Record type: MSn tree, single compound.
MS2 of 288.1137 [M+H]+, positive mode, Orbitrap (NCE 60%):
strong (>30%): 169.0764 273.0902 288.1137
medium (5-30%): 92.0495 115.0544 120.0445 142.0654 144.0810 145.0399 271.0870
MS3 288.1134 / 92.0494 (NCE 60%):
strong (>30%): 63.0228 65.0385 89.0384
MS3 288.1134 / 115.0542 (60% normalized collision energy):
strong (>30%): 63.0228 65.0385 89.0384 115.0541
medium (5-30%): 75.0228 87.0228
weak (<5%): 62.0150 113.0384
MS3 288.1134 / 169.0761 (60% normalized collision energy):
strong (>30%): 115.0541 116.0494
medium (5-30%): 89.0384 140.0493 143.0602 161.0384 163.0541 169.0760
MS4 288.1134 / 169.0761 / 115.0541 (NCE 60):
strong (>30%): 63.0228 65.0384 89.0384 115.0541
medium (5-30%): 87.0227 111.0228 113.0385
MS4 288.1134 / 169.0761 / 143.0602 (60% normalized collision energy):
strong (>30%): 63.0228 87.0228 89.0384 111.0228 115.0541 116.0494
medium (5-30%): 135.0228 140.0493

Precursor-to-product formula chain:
C18H14N3O+, minus C9H7N3O gives C9H7+
Formula: C18H13N3O
Class: Organoheterocyclic compounds > Indoles and derivatives > Pyridoindoles
Name: Rutaecarpine
Smiles: O=c1c2ccccc2nc2n1CCc1c-2[nH]c2ccccc12
